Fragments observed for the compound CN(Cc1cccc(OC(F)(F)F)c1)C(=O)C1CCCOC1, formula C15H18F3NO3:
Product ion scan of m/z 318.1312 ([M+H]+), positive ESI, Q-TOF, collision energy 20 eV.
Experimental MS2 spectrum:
{"peakList": {"318.132": [100, "C15H19F3NO3+"], "206.079": [69, "C9H11F3NO+"], "175.037": [18, "C8H6F3O+"], "142.087": [2, "C7H12NO2+"], "113.060": [14, "C6H9O2+"], "85.065": [14, "C5H9O+"]}}
